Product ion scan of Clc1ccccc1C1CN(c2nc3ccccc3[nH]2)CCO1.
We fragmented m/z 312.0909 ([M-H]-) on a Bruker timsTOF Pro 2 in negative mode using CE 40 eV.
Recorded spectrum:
{117.0455 10 = C7H5N2- | 131.0509 25 = C9H7O- | 132.0566 21 = C7H6N3- | 133.0405 15 | 144.0561 9 = C8H6N3- | 146.0724 20 = C8H8N3- | 153.0111 14 = C8H6ClO- | 158.0722 100 = C9H8N3- | 172.0878 30 = C10H10N3- | 200.0833 7 = C11H10N3O- | 258.1040 21 = C17H12N3- | 266.0500 9 = C15H9ClN3-}
CCS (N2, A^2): 176.2
